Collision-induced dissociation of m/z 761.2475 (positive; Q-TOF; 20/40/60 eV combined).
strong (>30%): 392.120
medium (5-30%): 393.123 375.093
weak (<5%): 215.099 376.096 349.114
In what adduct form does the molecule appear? [2M+Na]+. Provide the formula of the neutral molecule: C20H17F2N3O2. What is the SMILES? NC(=O)c1c(F)cccc1OCc1nn(-c2ccc(F)cc2)c2c1CCC2.
